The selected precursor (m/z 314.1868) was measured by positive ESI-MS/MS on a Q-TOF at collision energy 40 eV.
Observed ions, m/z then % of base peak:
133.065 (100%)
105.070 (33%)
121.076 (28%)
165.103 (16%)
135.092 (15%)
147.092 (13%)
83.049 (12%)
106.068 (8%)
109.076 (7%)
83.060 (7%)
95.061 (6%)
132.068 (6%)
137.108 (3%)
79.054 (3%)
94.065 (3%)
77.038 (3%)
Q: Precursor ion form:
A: [M+H]+
Q: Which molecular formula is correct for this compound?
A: C18H23N3O2
Q: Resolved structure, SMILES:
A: Cc1cccc(C)c1C(=O)NC1CCOC(c2ccnn2C)C1
